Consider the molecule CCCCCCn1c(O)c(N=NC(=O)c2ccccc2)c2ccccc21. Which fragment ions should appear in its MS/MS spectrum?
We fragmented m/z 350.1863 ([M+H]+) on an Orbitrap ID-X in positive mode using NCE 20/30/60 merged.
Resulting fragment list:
77.0384 ... 0.08 "C6H5+";
95.0489 ... 0.20;
105.0332 ... 1.00 "C7H5O+";
350.1861 ... 0.05 "C21H24N3O2+"
